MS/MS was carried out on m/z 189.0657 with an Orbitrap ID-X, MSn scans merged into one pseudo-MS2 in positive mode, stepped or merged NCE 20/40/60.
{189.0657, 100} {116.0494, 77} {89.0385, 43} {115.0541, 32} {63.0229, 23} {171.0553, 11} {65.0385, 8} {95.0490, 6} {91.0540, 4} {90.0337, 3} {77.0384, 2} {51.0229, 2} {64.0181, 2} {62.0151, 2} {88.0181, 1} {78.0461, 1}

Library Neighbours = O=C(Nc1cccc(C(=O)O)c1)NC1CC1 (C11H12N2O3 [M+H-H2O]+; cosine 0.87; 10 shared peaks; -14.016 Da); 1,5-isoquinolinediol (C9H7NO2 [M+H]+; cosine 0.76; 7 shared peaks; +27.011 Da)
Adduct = [M+H]+
Formula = C10H8N2O2
Fragments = 171.0553 C10H7N2O+
Smiles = O=C(O)c1cc(-c2ccccc2)n[nH]1
